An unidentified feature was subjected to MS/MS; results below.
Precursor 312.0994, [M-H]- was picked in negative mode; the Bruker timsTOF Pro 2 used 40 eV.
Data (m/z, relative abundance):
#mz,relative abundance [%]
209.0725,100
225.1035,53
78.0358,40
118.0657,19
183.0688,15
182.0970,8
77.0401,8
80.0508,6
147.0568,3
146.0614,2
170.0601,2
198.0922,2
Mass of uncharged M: 313.1063. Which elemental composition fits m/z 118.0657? C8H8N-. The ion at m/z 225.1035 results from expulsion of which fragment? C2HNO3. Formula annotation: C16H15N3O4. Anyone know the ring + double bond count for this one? 11. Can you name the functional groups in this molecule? carboxylic acid; amide; benzene ring; pyridine. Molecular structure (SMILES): CC(NC(=O)c1ccc(C(=O)O)nc1)(C(N)=O)c1ccccc1.
